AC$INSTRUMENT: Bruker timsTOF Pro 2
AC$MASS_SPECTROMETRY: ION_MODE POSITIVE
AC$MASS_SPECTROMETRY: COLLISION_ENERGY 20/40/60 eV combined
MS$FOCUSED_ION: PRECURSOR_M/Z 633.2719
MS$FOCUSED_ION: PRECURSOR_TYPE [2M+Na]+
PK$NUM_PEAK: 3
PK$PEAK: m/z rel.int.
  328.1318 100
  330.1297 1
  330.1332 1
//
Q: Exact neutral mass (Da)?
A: 305.1416
Q: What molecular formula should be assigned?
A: C20H19NO2
Q: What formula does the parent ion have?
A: C40H38N2NaO4+
